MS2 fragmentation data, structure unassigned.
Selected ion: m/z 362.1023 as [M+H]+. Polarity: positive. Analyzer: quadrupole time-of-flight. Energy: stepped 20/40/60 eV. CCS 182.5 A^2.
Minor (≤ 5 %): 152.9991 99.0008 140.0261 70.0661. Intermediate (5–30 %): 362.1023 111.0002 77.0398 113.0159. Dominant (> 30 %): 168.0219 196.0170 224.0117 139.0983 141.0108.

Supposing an [M+H]+ ion, M works out to 362.1023 - 1.0073 = 361.0950 Da.
How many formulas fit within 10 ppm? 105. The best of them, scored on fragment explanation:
C12H17FN5O5P -0.3 ppm, 100%
C11H13F2N7O5 +1.1 ppm, 100%
C12H17F2N7S2 -1.3 ppm, 100%
C14H15N7O3S -1.9 ppm, 100%
C16H16ClN5O3 +2.4 ppm, 100%
Fragment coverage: C16H16ClN5O3 equals C11H13F2N7O5. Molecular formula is C16H16ClN5O3 (+2.4 ppm, RDBE 11).
Fragment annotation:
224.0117 C10H7ClNO3+, loss of C6H10N4
196.0170 C9H7ClNO2+, loss of C7H10N4O
168.0219 C8H7ClNO+, loss of C8H10N4O2
141.0108 C7H6ClO+, loss of C9H11N5O2
139.0983 C6H11N4+, loss of C10H6ClNO3
113.0159 C6H6Cl+, loss of C10H11N5O3
111.0002 C6H4Cl+, loss of C10H13N5O3
77.0398 C6H5+, loss of C10H12ClN5O3; phenyl
Conclusion: 6-chloro-4-{2-oxo-2-[3-(1H-1,2,4-triazol-1-yl)pyrrolidin-1-yl]ethyl}-3,4-dihydro-2H-1,4-benzoxazin-3-one, C16H16ClN5O3, O=C(CN1C(=O)COc2ccc(Cl)cc21)N1CCC(n2cncn2)C1.
